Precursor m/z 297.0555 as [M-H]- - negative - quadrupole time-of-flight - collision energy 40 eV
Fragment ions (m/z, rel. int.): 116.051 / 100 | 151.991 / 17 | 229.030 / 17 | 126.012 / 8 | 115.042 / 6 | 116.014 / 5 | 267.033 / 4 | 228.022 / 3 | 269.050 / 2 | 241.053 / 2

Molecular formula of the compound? C15H11ClN4O. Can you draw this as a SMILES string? O=C(Nc1ccc(Cl)cc1)c1ccc(-n2ccnn2)cc1.
